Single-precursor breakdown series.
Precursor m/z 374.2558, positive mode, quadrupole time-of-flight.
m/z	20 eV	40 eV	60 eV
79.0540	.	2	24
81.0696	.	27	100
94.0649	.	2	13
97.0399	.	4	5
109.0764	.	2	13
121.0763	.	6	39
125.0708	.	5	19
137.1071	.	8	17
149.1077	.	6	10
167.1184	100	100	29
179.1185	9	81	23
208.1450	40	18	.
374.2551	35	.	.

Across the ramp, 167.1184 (C9H15N2O+) is the base peak at the low end and 81.0696 (C6H9+) at the high end.
- Adduct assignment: [M+H]+
- Peak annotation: 208.1450 C11H18N3O+, 179.1185 C10H15N2O+, 167.1184 C9H15N2O+, 137.1071 C8H13N2+, 125.0708 C6H9N2O+, 121.0763 C7H9N2+, 109.0764 C6H9N2+, 94.0649 C6H8N+
- Formula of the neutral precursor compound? C20H31N5O2
- Structural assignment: c1(C2CCC(NCC3CCOC3c3ccnn3CC)CC2)nc(CC)no1
